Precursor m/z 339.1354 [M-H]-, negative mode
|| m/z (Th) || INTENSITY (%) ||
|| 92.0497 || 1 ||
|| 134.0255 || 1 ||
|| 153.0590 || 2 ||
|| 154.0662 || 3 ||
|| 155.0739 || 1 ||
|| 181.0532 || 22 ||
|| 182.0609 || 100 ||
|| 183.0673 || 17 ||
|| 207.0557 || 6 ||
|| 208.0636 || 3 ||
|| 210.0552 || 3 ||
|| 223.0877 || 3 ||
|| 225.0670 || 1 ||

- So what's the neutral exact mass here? 340.1423
- Which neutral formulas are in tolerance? C19H20N2O4 (+1.1 ppm), C13H26Cl2N4O2 (-1.8 ppm), C12H25N2O7P (+8.1 ppm), C16H24N2O4S (-8.8 ppm), C11H21FN4O7 (+9.6 ppm); 62 CHNOPSFCl formulas within 10 ppm
- Which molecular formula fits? C19H20N2O4
- Annotated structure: COc1cccc(Nc2ccccc2C(=O)N2CCC(C(=O)O)C2)c1
- Instrument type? Bruker timsTOF Pro 2
- Energy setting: 60 eV
- CCS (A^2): 181.6
